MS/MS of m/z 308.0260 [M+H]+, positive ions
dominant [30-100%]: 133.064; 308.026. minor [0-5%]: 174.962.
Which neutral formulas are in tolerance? C13H10ClN3O2S (+1.6 ppm), C7H5F3N7O2P (-2.3 ppm), C7H14FNO7S2 (-2.8 ppm), C9H14N3O3PS2 (-8.8 ppm); 69 CHNOPSFCl formulas within 10 ppm. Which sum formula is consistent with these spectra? C13H10ClN3O2S. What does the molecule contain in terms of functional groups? sulfonamide, benzene ring, imidazole, aryl chloride. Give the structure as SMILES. O=S(=O)(Nc1nc2ccccc2[nH]1)c1cccc(Cl)c1. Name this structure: N-(1H-1,3-benzodiazol-2-yl)-3-chlorobenzene-1-sulfonamide. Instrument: Bruker timsTOF Pro 2. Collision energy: 20 eV. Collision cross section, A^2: 162.9.
